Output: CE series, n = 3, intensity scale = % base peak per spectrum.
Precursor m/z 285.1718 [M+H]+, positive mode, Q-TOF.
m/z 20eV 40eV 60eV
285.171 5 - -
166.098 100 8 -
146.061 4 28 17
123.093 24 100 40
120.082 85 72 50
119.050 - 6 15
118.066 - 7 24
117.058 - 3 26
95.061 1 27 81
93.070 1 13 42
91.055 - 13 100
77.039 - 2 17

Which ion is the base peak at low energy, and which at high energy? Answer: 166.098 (C8H12N3O+) and 91.055 (C7H7+), respectively.
Formula: C16H20N4O
Smiles: C(C)(Cc1cc(C)[nH]n1)NC(=O)N1Cc2ccccc2C1
